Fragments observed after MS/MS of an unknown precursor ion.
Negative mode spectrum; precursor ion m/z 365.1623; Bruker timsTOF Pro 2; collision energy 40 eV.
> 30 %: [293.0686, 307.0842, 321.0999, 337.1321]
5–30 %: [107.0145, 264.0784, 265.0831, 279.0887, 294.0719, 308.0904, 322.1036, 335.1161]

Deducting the [M-H]- adduct from the precursor gives 365.1623 + 1.0073 = 366.1696 Da.
Within 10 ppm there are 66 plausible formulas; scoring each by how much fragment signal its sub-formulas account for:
C20H22N4O3 +1.1 ppm, 89%
C12H26N6O5S +2.8 ppm, 89%
C15H23ClN8O +3.4 ppm, 89%
Result: C20H22N4O3 (+1.1 ppm, RDBE 12). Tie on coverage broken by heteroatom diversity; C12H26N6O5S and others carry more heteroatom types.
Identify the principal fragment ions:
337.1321 C18H17N4O3-, loss of ethylene (C2H4)
335.1161 C18H15N4O3-, loss of C2H6
321.0999 C17H13N4O3-, loss of C3H8
308.0904 C16H12N4O3-, loss of C4H9
307.0842 C16H11N4O3-, loss of C4H10
293.0686 C15H9N4O3-, loss of C5H12
279.0887 C15H11N4O2-, loss of C5H10O
264.0784 C15H10N3O2-, loss of C5H11NO
Cleaved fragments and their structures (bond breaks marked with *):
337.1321 *Oc1ccc(C(=O)Nc2ccc3nnc(C4CCC4)n3c2)cc1OC
335.1161 *Oc1ccc(C(=O)Nc2ccc3nnc(C4CCC4)n3c2)cc1OC
321.0999 *Oc1ccc(C(=O)Nc2ccc3nnc(C4CCC4)n3c2)cc1O*
279.0887 *c1cc(C(=O)Nc2ccc3nnc(*)n3c2)ccc1OCC
So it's CCOc1ccc(C(=O)Nc2ccc3nnc(C4CCC4)n3c2)cc1OC, which fits C20H22N4O3.
